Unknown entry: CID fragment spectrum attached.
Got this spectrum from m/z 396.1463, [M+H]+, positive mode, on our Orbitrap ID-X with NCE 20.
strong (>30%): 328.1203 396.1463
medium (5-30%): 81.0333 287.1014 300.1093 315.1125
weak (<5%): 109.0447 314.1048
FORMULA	C20H18FN5O3
SMILES	Cn1c(=O)n(Cc2ccccc2F)c(=O)c2c1nc1n2CCN1Cc1ccco1
